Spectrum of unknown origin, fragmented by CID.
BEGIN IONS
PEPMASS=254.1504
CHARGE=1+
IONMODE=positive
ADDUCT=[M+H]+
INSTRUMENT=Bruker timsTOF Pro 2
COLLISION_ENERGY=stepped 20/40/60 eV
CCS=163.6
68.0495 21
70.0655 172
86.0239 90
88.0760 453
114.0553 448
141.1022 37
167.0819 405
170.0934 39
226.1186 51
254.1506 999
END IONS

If [M+H]+ is correct, the neutral compound is 254.1504 - 1.0073 = 253.1431 Da.
At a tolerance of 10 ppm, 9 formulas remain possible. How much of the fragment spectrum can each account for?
C12H19N3O3 +1.9 ppm, 100%
C9H20FN3O4 -2.6 ppm, 39%
C10H24NO4P -4.6 ppm, 36%
C7H20ClN7O +5.3 ppm, 63%
C11H24ClNO3 -5.3 ppm, 26%
Top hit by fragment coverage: C12H19N3O3 [+1.9 ppm, RDBE 5]
Interpreting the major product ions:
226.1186 C10H16N3O3+, loss of ethylene (C2H4)
170.0934 C7H12N3O2+, loss of C5H8O
167.0819 C8H11N2O2+, loss of C4H9NO
114.0553 C5H8NO2+, loss of C7H12N2O
88.0760 C4H10NO+, loss of C8H10N2O2
86.0239 C3H4NO2+, loss of C9H16N2O
70.0655 C4H8N+, loss of C8H12N2O3; pyrrolinium (proline/pyrrolidine immonium)
Suggested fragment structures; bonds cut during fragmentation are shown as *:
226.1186 *C(O)CN(*)C(=O)Nc1cc(C(C)(C)C)on1
167.0819 *C(=O)Nc1cc(C(C)(C)C)on1
114.0553 *C(=O)N1CCC(O)C1
88.0760 *N1CCC(O)C1
ID: CC(C)(C)c1cc(NC(=O)N2CCC(O)C2)no1  FORMULA: C12H19N3O3
